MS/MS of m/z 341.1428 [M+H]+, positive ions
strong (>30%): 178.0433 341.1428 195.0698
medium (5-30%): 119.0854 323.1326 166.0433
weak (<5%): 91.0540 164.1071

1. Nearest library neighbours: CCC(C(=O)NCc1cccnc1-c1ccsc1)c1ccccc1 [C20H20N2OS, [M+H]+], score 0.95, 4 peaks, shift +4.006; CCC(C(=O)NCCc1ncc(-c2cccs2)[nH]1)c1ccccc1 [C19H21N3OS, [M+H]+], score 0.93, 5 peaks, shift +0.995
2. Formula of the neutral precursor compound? C18H20N4OS
3. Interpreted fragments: 323.1326 C18H19N4S+, 195.0698 C8H11N4S+, 178.0433 C8H8N3S+, 166.0433 C7H8N3S+, 119.0854 C9H11+, 91.0540 C7H7+
4. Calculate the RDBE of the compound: 11
5. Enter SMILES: CCC(C(=O)NCCc1csc(-n2cccn2)n1)c1ccccc1
6. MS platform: Orbitrap ID-X
7. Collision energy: NCE 20
